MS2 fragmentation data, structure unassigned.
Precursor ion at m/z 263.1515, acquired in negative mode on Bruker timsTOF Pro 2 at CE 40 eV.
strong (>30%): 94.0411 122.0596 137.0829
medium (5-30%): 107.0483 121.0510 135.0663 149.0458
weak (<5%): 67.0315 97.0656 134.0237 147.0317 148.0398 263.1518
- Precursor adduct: [M-H]-
- Anyone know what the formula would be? C13H20N4O2
- SMILES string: c1ncc(NC(=O)C2CCCOCC2)c(N(C)C)n1
- Which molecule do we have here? N-[4-(dimethylamino)pyrimidin-5-yl]oxepane-4-carboxamide
